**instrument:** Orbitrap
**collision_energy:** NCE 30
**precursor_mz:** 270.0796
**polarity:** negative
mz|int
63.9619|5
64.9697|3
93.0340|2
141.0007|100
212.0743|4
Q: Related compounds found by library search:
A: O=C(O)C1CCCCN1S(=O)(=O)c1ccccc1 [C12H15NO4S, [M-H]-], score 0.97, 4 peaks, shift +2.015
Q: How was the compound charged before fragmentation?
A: [M-H]-
Q: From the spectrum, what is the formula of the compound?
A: C12H17NO4S
Q: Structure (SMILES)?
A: CC(C)CN(CC(=O)O)S(=O)(=O)c1ccccc1
